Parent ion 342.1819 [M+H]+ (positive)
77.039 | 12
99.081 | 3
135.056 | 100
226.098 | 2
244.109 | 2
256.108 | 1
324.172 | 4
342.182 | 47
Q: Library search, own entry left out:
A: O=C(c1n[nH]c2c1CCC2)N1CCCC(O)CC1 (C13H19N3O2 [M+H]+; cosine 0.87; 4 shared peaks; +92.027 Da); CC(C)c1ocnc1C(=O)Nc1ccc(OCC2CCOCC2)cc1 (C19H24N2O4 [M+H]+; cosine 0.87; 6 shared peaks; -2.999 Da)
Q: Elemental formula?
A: C19H23N3O3
Q: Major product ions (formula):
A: 324.172 C19H22N3O2+; 135.056 C7H7N2O+; 77.039 C6H5+
Q: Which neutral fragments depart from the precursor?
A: H2O (water) to 324.172
Q: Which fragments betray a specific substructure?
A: 77.039 = phenyl
Q: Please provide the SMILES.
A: O=C(Nc1ccc(OCC2CCOCC2)cc1)c1cc(C2CC2)[nH]n1
Q: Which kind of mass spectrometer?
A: Bruker timsTOF Pro 2
Q: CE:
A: 20/40/60 eV combined
Q: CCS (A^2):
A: 195.6
